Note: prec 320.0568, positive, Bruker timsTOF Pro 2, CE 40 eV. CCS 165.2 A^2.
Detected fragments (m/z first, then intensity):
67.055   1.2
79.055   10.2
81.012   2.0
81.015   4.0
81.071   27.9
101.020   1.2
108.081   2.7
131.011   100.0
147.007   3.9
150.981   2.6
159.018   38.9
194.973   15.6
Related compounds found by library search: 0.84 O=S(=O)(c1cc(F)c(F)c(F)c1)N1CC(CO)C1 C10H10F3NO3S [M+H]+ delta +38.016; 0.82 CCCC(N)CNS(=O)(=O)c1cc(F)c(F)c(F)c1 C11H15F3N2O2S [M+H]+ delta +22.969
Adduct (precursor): [M+H-H2O]+
Monoisotopic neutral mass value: 337.0596
Formulas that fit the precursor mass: C13H14F3NO4S (+1.6 ppm), C9H13F2N7OS2 (+2.9 ppm), C11H20Cl2F2NO2P (+7.2 ppm), C13H20ClNO3S2 (+8.2 ppm), C15H13ClFN3O3 (-8.5 ppm); 94 CHNOPSFCl formulas within 10 ppm
What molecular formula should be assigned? C13H14F3NO4S
SMILES: O=C(O)C1CCC(NS(=O)(=O)c2cc(F)c(F)c(F)c2)CC1
